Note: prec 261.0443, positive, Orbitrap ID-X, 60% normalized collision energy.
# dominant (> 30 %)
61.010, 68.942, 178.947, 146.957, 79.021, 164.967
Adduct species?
[M+Na]+
Monoisotopic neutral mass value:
238.0554
Which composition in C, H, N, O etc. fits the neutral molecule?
C11H8F2N2O2
